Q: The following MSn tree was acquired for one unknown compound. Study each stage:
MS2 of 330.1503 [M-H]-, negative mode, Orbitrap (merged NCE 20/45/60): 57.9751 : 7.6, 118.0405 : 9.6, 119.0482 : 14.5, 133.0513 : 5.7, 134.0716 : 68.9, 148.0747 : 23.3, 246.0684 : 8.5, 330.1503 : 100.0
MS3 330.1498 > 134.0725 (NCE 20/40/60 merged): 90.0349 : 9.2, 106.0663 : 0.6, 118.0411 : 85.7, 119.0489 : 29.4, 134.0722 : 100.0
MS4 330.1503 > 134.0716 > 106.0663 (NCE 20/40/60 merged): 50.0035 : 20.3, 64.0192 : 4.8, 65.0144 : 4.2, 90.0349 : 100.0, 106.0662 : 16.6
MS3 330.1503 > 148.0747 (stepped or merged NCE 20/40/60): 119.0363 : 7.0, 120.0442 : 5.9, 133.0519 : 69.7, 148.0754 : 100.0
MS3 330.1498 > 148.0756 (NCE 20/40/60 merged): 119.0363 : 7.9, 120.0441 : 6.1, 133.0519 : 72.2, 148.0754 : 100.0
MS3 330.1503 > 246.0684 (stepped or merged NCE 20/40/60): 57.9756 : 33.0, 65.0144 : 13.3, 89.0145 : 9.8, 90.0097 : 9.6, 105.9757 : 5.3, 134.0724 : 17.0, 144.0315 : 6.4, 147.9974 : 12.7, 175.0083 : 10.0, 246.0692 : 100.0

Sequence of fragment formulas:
C15H20N7S- -(C5H10N)-> C10H10N6S-
Formula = C15H21N7S
Smiles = CC(C)c1cc(-c2nn3c(CN4CCCCC4)nnc3s2)n[nH]1
